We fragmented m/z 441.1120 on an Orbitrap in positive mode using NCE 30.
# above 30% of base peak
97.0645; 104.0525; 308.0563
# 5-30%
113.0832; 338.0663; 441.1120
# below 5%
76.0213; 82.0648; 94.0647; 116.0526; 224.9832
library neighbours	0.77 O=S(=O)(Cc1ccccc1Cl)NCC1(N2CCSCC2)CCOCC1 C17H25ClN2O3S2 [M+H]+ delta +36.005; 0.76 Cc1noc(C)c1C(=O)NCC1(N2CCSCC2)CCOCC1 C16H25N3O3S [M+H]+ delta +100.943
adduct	[M+H]+
formula	C17H23F3N2O4S2
rdbe	6
smiles	O1CCC(CNS(=O)(=O)c2ccccc2OC(F)(F)F)(N2CCSCC2)CC1
